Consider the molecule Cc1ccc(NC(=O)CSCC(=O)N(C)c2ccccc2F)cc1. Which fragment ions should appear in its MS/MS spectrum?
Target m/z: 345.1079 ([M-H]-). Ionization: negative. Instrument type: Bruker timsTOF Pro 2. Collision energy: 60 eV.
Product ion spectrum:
strong (above 30% of base peak) | 106.067 [C7H8N-]	123.015
medium (5-30%) | 104.050 [C7H6N-]	124.056 [C7H7FN-]	127.002	144.046 [C9H6NO-]	145.053 [C9H7NO-]	162.002 [C8H4NOS-]
weak (below 5%) | 86.991 [C3H3OS-]	95.030 [C6H4F-]	131.037 [C8H5NO-]	138.039
Ion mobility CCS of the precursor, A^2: 178.7
